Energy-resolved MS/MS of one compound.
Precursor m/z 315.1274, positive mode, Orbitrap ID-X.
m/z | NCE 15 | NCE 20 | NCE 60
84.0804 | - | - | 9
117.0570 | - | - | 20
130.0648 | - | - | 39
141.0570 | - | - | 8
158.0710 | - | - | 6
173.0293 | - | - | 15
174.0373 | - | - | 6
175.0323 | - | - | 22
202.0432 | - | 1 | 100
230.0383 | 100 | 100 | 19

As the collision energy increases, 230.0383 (C11H8N3OS+) gives way to 202.0432 (C10H8N3S+) as the dominant ion.
- Which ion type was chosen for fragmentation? [M+H]+
- Assigned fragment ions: 230.0383 C11H8N3OS+, 202.0432 C10H8N3S+
- Provide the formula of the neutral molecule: C16H18N4OS
- Tentative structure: O=C(CSc1ccc(-c2ccccn2)nn1)N1CCCCC1
